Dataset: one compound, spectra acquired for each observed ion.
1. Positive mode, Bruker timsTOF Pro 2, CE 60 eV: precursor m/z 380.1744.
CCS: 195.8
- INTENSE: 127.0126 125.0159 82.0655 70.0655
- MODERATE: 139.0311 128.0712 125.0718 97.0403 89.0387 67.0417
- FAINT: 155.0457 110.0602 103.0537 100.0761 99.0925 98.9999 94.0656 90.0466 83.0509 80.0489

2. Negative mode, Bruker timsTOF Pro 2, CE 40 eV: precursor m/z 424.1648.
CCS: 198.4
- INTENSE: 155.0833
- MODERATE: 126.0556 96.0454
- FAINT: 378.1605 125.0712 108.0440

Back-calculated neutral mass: 379.1671 from 380.1744 as [M+H]+; 379.1666 from 424.1648 as [M+HCOO]-.
FORMULA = C19H26ClN3O3
FRAGMENTS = from the [M+H]+ precursor, 128.0712 C6H10NO2+, 125.0718 C6H9N2O+, 125.0159 C7H6Cl+, 82.0655 C5H8N+, 70.0655 C4H8N+
SMILES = CC(C)C(CNC(=O)N1CCC2(CC1)NC(=O)CO2)c1ccc(Cl)cc1
